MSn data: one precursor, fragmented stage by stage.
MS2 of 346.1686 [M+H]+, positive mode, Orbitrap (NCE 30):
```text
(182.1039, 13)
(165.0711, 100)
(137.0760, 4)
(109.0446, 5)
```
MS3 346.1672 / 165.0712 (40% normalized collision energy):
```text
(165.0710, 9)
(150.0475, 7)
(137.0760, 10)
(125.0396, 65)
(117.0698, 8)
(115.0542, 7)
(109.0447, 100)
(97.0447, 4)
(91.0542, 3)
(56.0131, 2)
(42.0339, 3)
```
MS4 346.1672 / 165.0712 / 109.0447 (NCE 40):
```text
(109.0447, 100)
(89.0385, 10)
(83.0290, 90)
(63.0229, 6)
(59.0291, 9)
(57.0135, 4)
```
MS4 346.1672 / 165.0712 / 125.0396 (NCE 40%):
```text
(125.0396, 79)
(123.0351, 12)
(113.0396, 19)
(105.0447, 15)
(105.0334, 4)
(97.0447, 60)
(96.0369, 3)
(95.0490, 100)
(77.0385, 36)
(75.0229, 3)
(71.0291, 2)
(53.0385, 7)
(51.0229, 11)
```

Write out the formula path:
C17H21FN5O2+, minus C7H11N5O gives C10H10FO+, minus C3H4O gives C7H6F+
C17H21FN5O2+, minus C7H11N5O gives C10H10FO+, minus C3H4 gives C7H6FO+
1. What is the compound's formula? C17H20FN5O2
2. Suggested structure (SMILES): Cc1nc2n(n1)CCN(C(=O)NC1CCCOc3cc(F)ccc31)C2
